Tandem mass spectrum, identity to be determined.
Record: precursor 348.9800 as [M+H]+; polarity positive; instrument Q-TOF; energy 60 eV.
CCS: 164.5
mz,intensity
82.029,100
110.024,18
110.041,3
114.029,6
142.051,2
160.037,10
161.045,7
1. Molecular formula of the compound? C12H8BrF3N2O2
2. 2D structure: c1conc1CC(=O)Nc1cc(C(F)(F)F)ccc1Br
